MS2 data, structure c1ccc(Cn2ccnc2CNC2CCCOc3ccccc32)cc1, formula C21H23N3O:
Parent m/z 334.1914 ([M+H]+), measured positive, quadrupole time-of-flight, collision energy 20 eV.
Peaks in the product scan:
over 30%: 147.0810 171.0922 188.1188
5 to 30%: 91.0547 334.1921
